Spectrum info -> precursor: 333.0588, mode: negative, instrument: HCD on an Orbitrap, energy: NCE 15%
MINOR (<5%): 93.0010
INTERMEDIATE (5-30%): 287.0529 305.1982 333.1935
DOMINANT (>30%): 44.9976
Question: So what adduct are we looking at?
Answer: [M+HCOO]-
Question: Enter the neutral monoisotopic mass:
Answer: 288.0602
Question: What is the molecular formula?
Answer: C11H16N2O3S2
Question: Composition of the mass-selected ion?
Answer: C12H17N2O5S2-
Question: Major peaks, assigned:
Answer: 287.0529 C11H15N2O3S2-; 93.0010 C2H5O2S-
